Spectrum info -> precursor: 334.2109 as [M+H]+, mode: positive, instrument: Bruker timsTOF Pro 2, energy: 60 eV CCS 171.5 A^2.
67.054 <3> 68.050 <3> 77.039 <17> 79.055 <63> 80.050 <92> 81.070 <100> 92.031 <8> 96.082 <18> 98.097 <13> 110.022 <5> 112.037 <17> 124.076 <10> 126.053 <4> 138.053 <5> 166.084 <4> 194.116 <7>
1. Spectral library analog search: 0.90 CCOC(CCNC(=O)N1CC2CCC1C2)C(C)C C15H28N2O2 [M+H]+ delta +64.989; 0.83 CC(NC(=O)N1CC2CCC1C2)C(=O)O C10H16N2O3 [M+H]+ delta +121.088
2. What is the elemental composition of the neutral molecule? C16H26F3N3O
3. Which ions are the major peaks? 81.070 C6H9+; 80.050 C5H6N+; 79.055 C6H7+
4. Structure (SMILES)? O=C(NCCC1CCN(CC(F)(F)F)CC1)N1CC2CCC1C2
